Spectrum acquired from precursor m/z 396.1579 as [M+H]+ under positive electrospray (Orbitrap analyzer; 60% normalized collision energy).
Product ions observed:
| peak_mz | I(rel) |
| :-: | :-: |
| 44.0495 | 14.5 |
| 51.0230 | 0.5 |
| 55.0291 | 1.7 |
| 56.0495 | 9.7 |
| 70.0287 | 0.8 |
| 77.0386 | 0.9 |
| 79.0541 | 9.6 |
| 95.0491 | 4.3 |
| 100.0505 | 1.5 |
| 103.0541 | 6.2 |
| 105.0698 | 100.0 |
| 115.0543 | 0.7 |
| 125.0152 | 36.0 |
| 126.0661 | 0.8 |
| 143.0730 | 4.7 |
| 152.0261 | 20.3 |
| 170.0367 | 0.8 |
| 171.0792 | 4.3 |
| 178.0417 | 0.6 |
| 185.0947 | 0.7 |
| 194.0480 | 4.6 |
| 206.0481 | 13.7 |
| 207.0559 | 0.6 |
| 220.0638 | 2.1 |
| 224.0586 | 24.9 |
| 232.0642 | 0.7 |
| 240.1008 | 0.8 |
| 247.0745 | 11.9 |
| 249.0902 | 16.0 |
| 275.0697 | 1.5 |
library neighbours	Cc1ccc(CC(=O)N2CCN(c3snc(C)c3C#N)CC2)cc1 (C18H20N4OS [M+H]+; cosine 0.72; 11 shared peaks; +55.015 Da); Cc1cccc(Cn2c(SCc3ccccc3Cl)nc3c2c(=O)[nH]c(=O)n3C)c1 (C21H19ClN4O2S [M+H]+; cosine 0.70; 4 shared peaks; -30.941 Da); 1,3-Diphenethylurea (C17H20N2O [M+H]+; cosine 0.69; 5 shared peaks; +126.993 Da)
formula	C21H22ClN5O
fragments	249.0902 C12H14ClN4+; 206.0481 C10H9ClN3+; 125.0152 C7H6Cl+; 105.0698 C8H9+; 44.0495 C2H6N+
smiles	c1cccc(Cc2nnc3n2CCN(C(=O)NC(C)c2ccccc2)C3)c1Cl
